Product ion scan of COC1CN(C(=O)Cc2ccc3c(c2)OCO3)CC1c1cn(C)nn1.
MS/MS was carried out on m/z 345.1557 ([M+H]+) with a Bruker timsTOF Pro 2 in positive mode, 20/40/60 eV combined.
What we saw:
183.1246 (999), 345.1559 (790), 135.0450 (788), 108.0689 (254), 126.0921 (159), 94.0659 (114), 77.0392 (80), 124.0766 (76)
CCS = 181.5
